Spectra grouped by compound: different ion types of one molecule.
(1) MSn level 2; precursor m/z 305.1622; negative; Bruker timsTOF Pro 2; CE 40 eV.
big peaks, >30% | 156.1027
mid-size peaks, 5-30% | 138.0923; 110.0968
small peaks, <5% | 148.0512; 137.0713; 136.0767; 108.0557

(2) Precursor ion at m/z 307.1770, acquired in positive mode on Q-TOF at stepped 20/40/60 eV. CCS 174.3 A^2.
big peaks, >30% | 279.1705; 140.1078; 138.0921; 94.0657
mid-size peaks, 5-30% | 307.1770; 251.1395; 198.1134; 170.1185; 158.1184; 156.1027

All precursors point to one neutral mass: 306.1695 from 305.1622 as [M-H]-, 306.1697 from 307.1770 as [M+H]+.
Formula: C15H22N4O3
Fragments: from the [M+H]+ precursor, 198.1134 C10H16NO3+, 156.1027 C8H14NO2+, 140.1078 C8H14NO+, 138.0921 C8H12NO+, 94.0657 C6H8N+
Smiles: O=C(O)CCC1CCCCN1C(=O)Cn1cc(C2CC2)nn1
